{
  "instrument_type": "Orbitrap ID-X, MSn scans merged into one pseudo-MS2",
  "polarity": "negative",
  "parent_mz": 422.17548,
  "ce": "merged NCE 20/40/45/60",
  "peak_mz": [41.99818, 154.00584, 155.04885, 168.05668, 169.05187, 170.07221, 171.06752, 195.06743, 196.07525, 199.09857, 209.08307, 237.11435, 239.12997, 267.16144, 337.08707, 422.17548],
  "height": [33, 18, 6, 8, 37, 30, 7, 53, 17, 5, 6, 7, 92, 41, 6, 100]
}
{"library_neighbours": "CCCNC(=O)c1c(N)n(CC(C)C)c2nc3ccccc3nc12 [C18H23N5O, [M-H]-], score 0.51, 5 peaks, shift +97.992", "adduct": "[M-H]-", "candidate_formulas": "C23H26ClN5O (+0.4 ppm), C13H26F5N7OS (-2.9 ppm), C22H31Cl2N3O (-3.9 ppm); 67 CHNOPSFCl formulas within 5 ppm", "formula": "C23H26ClN5O", "fragments": "267.16144 C16H19N4-, 239.12997 C14H15N4-, 195.06743 C11H7N4-, 169.05187 C9H5N4-, 41.99818 CNO-", "groups": "amide, benzene ring, pyridine, piperidine, aryl chloride", "name": "1-(2-CHLOROBENZOYL)-N-CYCLOPENTYL-1'H-SPIRO[PIPERIDINE-4,2'-PYRIDO[2,3-B]PYRAZIN]-3'-AMINE", "smiles": "O=C(c1ccccc1Cl)N1CCC2(CC1)Nc1cccnc1N=C2NC1CCCC1"}
